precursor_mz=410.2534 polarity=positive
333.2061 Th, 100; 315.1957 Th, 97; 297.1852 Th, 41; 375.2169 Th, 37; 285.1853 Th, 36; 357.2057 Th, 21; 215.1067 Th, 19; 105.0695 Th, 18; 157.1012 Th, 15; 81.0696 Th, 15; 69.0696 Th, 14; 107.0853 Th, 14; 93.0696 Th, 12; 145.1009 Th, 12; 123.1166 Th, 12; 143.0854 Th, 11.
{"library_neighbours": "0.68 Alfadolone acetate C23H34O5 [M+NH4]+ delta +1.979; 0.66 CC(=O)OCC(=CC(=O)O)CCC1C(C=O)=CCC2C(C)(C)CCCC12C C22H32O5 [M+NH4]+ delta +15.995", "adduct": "[M+NH4]+", "candidate_formulas": "C12H30F2N6O6 (+0.2 ppm), C22H32O6 (-0.8 ppm), C15H32N6O4S (-2.5 ppm), C14H30FN8O2P (-4.5 ppm), C15H30ClFN8O (-4.9 ppm); 26 CHNOPSFCl formulas within 5 ppm", "formula": "C22H32O6", "fragments": "375.2169 C22H31O5+; 333.2061 C20H29O4+; 315.1957 C20H27O3+; 297.1852 C20H25O2+; 285.1853 C19H25O2+", "rdbe": "7", "class": "Prenol lipids / Diterpenoids", "np_class": "Terpenoids; Diterpenoids; Labdane diterpenoids", "smiles": "CC(=O)OCC(=CC(=O)O)CCC1C(C=O)=CC(O)C2C(C)(C)CCCC12C", "reported_from": "Acritopappus confertus", "instrument": "Orbitrap ID-X", "collision_energy": "NCE 15/20/60 merged"}
